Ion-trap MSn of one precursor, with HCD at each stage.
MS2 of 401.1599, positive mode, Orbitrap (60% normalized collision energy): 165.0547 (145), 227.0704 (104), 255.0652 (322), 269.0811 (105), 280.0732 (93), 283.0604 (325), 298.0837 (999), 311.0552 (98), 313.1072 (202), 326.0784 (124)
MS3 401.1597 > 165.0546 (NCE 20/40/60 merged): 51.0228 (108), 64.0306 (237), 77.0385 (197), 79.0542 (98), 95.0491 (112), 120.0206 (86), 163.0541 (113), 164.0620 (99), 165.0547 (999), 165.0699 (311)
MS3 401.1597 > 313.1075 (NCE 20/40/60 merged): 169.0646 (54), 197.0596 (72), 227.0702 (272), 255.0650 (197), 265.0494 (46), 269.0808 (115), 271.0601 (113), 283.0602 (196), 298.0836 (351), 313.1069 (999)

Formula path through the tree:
C22H25O7+ -(C13H16O4)-> C9H9O3+
C22H25O7+ -(C4H8O2)-> C18H17O5+
- Which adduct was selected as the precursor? [M+H]+
- Which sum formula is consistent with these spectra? C22H24O7
- Structural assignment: COC1=C(OC)C(=O)C23C(=C1)CC(C)C2(C)C(O)c1cc2c(c(OC)c13)OCO2
- Name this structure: Heteroclitin G
- Taxa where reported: Kadsura heteroclita, Kadsura angustifolia, among others
